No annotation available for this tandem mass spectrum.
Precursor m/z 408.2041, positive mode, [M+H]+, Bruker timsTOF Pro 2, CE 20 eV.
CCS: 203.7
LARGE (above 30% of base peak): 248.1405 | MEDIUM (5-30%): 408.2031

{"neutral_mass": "407.1957", "precursor_ion": "C22H26N5O3+", "fragments": "248.1405 C13H18N3O2+", "formula": "C22H25N5O3", "rdbe": "13", "groups": "tertiary amine; nitro; benzene ring; piperazine", "name": "1-{1-[3-(4-methylphenyl)-1,2,4-oxadiazol-5-yl]ethyl}-4-[(2-nitrophenyl)methyl]piperazine", "smiles": "c1(-c2noc(C(C)N3CCN(Cc4ccccc4[N+](=O)[O-])CC3)n2)ccc(C)cc1"}
